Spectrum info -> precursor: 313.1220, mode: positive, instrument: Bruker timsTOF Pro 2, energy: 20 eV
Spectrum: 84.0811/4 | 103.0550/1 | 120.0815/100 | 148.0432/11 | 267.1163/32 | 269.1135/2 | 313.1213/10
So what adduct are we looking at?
[M+H]+
From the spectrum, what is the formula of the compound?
C14H20N2O4S
Do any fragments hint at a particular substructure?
120.0815 = phenylalanine immonium
Does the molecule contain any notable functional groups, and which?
carboxylic acid; sulfonamide; benzene ring; pyrrolidine
Annotated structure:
C1CC(C)N(S(=O)(=O)NC(Cc2ccccc2)C(=O)O)C1
